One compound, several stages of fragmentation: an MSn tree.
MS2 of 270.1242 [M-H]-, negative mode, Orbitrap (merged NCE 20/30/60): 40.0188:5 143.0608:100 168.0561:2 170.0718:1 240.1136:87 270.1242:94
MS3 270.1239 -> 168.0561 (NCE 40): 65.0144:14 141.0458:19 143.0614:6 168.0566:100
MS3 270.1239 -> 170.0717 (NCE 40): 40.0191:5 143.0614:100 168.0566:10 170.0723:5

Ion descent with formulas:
C15H16N3O2- -(C5H10O2)-> C10H6N3-
C15H16N3O2- -(C5H8O2)-> C10H8N3-
Empirical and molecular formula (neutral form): C15H17N3O2
Give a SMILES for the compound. O=C(NCC1(C)COC1)c1cnc(-c2ccccc2)[nH]1
